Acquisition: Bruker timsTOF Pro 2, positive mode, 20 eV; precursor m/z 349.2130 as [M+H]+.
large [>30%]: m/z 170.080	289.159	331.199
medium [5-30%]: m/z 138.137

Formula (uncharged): C19H28N2O4. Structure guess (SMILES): C(CNC(=O)N1CC(C)CC(C(=O)O)C1)c1ccc(OC(C)C)cc1.
